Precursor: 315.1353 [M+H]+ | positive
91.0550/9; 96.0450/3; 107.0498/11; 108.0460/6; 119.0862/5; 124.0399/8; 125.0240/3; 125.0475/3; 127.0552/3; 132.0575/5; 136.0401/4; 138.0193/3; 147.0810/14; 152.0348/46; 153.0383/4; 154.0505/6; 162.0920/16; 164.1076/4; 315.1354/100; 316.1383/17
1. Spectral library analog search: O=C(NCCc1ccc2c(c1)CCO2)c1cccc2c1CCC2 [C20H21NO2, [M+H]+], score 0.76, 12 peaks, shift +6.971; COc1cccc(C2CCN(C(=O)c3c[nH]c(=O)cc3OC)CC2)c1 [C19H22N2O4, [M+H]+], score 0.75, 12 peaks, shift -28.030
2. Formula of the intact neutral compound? C17H18N2O4
3. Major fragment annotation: 162.0920 C10H12NO+; 152.0348 C7H6NO3+; 147.0810 C10H11O+
4. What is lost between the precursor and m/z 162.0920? C7H7NO3
5. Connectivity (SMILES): COc1cc(=O)[nH]cc1C(=O)N1CCCC1c1ccc(O)cc1
6. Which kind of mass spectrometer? Bruker timsTOF Pro 2
7. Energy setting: 20/40/60 eV combined
